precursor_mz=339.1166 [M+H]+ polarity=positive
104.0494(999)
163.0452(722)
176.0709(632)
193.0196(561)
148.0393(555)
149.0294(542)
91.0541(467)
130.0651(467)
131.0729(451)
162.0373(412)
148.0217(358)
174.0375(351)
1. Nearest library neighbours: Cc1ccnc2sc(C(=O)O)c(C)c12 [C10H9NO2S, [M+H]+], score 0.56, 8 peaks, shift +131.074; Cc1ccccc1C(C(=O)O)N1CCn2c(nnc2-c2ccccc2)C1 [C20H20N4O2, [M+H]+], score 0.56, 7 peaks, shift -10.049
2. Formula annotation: C19H18N2O2S
3. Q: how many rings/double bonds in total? 12
4. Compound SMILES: CCOC(=O)c1ccc(N(C)c2csc(-c3ccccc3)n2)cc1
5. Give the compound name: Neuropathiazol
6. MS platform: Orbitrap ID-X
7. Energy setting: NCE 60%
